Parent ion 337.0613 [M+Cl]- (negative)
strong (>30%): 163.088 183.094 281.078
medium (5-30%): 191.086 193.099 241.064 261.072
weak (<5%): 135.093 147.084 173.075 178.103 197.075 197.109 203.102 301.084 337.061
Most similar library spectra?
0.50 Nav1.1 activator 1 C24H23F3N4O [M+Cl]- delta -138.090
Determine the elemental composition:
C10H17F3N2O3S
Major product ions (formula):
301.084 C10H16F3N2O3S-; 281.078 C10H15F2N2O3S-; 261.072 C10H14FN2O3S-; 191.086 C7H15N2O2S-; 183.094 C9H12FN2O-
Unsaturation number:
2
Candidate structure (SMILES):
O=C(CC(F)(F)F)N1CCCC(CNS(C)(=O)=O)C1
MS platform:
Bruker timsTOF Pro 2
Energy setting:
20/40/60 eV combined
Collision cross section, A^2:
167.8
